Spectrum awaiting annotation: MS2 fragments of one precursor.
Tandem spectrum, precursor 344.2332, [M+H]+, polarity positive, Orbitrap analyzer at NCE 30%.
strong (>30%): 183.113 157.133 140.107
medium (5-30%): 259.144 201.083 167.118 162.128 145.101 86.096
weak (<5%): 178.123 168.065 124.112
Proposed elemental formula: C20H29N3O2. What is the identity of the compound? 1-[3-oxo-3-(piperidin-1-yl)propyl]-3-[(1,2,3,4-tetrahydronaphthalen-1-yl)methyl]urea. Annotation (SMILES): C1CCCN(C(=O)CCNC(=O)NCC2CCCc3ccccc32)C1.
